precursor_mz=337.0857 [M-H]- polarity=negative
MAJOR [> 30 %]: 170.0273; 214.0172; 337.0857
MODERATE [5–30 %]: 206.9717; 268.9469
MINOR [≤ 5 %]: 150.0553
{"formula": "C15H18N2O5S", "smiles": "Cc1cc(C(=O)O)ccc1S(=O)(=O)NC(C)c1c(C)noc1C", "instrument": "Orbitrap ID-X", "collision_energy": "NCE 20%"}
